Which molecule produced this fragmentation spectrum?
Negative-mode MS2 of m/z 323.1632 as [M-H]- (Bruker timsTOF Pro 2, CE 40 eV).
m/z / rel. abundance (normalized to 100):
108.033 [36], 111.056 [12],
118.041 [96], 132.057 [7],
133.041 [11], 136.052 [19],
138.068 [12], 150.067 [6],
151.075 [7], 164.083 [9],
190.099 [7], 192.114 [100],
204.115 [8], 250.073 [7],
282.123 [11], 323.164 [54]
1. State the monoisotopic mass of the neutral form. 324.1699
2. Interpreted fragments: 282.123 C14H14N6O-, 192.114 C10H14N3O-, 138.068 C6H8N3O-, 136.052 C6H6N3O-, 118.041 C6H4N3-
3. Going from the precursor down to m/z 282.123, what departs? C3H5
4. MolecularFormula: C17H20N6O
5. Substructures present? amide; aniline nitrogen; nitrile; pyridine; piperidine; pyrazole
6. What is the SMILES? c1[nH]nc(C2CCCN(c3cccnc3C#N)C2)c1C(=O)N(C)C
